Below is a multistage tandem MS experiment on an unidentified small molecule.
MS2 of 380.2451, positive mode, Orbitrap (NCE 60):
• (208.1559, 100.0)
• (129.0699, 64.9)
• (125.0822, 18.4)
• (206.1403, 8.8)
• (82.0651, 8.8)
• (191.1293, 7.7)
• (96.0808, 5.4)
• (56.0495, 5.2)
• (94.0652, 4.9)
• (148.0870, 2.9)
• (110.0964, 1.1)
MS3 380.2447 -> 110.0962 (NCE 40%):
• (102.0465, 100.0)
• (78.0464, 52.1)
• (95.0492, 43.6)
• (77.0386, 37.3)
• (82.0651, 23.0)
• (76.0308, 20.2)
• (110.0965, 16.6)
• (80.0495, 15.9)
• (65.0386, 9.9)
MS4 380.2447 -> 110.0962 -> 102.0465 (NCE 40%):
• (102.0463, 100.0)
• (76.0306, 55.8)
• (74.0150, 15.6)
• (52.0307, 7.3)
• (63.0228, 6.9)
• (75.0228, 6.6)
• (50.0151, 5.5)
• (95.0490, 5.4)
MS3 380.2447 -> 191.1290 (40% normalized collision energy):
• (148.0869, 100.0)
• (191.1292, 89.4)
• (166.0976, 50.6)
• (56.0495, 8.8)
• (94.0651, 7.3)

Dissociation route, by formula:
C22H30N5O+ -(C15H18N4O)-> C7H12N+
C22H30N5O+ -(C12H15NO)-> C10H15N4+
Anyone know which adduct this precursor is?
[M+H]+
Predicted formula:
C22H29N5O
Propose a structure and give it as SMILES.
C1Cn2c(nnc2C2CCN(C(=O)CC3CCc4ccccc4C3)CC2)CN1
